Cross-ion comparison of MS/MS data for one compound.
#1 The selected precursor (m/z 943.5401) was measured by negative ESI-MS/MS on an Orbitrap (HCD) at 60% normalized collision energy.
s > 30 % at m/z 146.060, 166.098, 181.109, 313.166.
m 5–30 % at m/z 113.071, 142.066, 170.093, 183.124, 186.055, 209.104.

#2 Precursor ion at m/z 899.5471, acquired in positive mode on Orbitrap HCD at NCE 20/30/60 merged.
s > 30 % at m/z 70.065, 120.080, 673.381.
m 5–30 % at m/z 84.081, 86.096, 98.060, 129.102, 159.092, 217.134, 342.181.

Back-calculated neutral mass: 898.5419 from 943.5401 as [M+HCOO]-, 898.5398 from 899.5471 as [M+H]+.
Question: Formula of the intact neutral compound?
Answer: C48H70N10O7
Question: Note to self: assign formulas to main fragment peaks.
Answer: from the [M+H]+ precursor, 673.381 C36H49N8O5+, 159.092 C10H11N2+, 129.102 C6H13N2O+, 120.080 C8H10N+, 70.065 C4H8N+
Question: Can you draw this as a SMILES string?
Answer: CCC(C)C(NC(=O)C(N)CC(C)C)C(=O)N1CCCC1C(=O)N1CCCC1C(=O)NC(Cc1ccccc1)C(=O)NC(Cc1c[nH]c2ccccc12)C(=O)NC(CCCCN)C(N)=O
